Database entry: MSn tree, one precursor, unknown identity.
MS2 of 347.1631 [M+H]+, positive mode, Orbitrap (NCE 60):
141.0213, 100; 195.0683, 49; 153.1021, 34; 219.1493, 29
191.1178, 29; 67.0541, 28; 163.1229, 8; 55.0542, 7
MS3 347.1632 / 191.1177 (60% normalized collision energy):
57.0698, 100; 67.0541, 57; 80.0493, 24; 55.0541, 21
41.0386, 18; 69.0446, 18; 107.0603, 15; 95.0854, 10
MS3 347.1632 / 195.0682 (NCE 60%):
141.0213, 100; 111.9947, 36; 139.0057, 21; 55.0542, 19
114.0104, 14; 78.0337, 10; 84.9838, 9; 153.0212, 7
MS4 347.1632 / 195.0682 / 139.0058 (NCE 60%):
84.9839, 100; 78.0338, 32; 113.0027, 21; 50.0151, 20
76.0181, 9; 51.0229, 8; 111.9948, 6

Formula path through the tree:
C18H24ClN4O+, minus C7H9ClN2 gives C11H15N2O+
C18H24ClN4O+, minus C8H12N2O gives C10H12ClN2+, minus C4H8 gives C6H4ClN2+
{"formula": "C18H23ClN4O", "smiles": "c1cc(=O)n(C2CCN(c3ccncc3Cl)CC2)nc1C(C)(C)C"}
